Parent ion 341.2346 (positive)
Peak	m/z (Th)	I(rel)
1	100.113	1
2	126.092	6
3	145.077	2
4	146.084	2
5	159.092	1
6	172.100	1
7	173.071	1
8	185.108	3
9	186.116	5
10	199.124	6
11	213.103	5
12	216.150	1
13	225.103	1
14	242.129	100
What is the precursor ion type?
[M+H]+
What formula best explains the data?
C20H28N4O
Moieties:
urea, benzene ring, piperidine, imidazole
Annotation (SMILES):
Cc1ccc2[nH]c(C3CCCN(C(=O)N(C)C4CCCC4)C3)nc2c1
Instrument:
Bruker timsTOF Pro 2
CE:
40 eV
CCS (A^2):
186.3
